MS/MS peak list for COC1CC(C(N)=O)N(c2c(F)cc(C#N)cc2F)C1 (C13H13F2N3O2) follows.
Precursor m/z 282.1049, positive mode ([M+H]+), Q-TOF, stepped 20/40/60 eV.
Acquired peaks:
237.084: 0.619 [C12H11F2N2O+], 205.058: 1.000 [C11H7F2N2+], 185.051: 0.063 [C11H6FN2+], 178.048: 0.025 [C10H6F2N+], 173.026: 0.030, 165.026: 0.155 [C8H3F2N2+], 158.041: 0.081, 152.032: 0.043 [C8H4F2N+]
